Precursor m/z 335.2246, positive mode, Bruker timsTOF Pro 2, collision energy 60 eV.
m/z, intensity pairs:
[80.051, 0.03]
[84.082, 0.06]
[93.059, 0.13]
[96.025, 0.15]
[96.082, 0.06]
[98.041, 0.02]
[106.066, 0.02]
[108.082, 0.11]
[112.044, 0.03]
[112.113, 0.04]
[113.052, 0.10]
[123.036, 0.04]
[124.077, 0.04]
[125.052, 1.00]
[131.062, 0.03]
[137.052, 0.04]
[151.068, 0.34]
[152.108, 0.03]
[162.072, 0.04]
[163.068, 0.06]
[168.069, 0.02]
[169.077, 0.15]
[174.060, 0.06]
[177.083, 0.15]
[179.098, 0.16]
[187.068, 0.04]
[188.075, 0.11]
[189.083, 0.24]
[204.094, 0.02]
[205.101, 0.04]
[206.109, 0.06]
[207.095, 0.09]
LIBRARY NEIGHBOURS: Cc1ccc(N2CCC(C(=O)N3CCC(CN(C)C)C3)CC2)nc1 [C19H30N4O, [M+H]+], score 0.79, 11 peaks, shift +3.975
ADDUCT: [M+H]+
FORMULA: C18H27FN4O
PRECURSOR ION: C18H28FN4O+
SMILES: O=C(NCCCN1CCCC1)C1CCN(c2ncccc2F)CC1
